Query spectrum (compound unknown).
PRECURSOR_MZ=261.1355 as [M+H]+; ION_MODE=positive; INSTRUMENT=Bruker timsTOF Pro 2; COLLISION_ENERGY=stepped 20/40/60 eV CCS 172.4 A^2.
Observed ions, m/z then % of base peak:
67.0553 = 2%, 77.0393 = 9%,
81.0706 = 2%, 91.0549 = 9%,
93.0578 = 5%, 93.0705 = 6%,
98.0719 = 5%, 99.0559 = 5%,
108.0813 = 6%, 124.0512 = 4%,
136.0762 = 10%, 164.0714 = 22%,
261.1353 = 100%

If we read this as [M+H]+, the neutral should be 261.1355 - 1.0073 = 260.1282 Da.
Taking C13H16N4O2 from the 12 candidates at 10 ppm (+3.5 ppm error, RDBE 8).
Formulas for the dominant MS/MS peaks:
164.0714 C9H10NO2+, loss of C4H7N3
136.0762 C8H10NO+, loss of C5H7N3O
108.0813 C7H10N+, loss of C6H7N3O2
98.0719 C4H8N3+, loss of C9H9NO2
93.0578 C6H7N+, loss of C7H10N3O2
Each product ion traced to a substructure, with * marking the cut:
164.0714 *C(=O)c1cc(C(C)C)[nH]c(=O)c1
136.0762 *c1cc(C(C)C)[nH]c(=O)c1
98.0719 *Nc1ccnn1C
We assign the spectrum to 2-hydroxy-N-(1-methyl-1H-pyrazol-5-yl)-6-(propan-2-yl)pyridine-4-carboxamide, formula C13H16N4O2, SMILES c1c(C(=O)Nc2ccnn2C)cc(C(C)C)[nH]c1=O.
